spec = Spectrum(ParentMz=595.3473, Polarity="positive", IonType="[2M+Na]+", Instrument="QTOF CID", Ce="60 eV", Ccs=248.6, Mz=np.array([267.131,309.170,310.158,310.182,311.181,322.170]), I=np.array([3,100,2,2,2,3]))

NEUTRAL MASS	286.1794
FORMULA	C16H22N4O
